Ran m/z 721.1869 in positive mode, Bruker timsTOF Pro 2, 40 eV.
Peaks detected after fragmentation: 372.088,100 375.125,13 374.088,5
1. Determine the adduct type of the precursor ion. [2M+Na]+
2. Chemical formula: C17H19NO5S
